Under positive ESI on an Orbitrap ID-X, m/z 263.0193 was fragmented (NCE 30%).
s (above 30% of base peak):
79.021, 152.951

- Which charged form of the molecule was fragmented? [M+Na]+
- Candidate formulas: C9H9N2O4P (+0.4 ppm), C10H9ClN2O3 (-0.4 ppm), C8H11ClF2N2S (+0.5 ppm), C8H5FN4O4 (+2.5 ppm); 10 CHNOPSFCl formulas within 5 ppm
- Which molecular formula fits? C10H9ClN2O3
